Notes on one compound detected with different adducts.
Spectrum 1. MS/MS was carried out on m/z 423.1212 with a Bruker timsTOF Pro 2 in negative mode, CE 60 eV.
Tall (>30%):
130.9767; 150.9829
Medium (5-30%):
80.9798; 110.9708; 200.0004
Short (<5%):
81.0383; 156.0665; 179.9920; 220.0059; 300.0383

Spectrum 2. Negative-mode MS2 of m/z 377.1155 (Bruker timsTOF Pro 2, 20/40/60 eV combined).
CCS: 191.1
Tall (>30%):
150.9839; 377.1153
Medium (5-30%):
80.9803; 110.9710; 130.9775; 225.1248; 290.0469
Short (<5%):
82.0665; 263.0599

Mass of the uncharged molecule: 378.1230 from 423.1212 as [M+HCOO]-, 378.1228 from 377.1155 as [M-H]-.
Based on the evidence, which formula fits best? C16H21F3N2O3S. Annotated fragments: from the [M+HCOO]- precursor, 150.9829 C5H2F3S-, 130.9767 C5HF2S-, 110.9708 C5FS-, 80.9798 C4HS-. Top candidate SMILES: C(=O)(C(CC(C)C)NC(=O)c1cscc1C(F)(F)F)N1CCOCC1.
